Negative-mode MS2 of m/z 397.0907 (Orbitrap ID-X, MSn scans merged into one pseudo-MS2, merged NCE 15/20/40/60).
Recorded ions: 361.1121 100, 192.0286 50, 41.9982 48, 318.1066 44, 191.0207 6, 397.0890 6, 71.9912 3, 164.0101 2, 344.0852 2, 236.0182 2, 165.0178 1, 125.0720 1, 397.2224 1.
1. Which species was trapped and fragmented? [M+Cl]-
2. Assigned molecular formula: C17H19FN4O2S
3. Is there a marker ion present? 41.9982 = cyanate
4. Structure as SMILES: NC(=O)Nc1cc(-c2cccc(F)c2)sc1C(=O)NC1CCCNC1
